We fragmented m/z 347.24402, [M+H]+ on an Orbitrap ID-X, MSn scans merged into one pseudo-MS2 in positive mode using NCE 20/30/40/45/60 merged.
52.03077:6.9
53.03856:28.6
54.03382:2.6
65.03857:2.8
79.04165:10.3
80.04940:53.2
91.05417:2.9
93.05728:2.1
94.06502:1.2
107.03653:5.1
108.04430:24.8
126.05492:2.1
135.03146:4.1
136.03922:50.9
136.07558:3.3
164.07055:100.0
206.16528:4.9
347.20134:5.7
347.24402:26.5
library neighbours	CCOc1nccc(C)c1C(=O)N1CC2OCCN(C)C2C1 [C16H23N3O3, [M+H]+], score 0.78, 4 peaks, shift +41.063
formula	C19H30N4O2
smiles	CCOc1cc(C(=O)N2CCC(N3CCN(C)CC3)CC2)ccc1N
